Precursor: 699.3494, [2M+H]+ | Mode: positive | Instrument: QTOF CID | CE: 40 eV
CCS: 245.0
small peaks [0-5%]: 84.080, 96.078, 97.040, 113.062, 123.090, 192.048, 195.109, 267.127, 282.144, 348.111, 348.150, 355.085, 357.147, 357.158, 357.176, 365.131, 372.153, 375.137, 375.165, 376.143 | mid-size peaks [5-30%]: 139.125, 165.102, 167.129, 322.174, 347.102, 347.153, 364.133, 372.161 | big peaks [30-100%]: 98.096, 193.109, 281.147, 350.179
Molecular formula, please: C17H21F2N5O. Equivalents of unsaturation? 9. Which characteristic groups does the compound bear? urea; benzene ring; piperidine; aryl fluoride. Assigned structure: O=C(NCCc1ccc(F)c(F)c1)N1CCC(Cn2ccnn2)CC1.
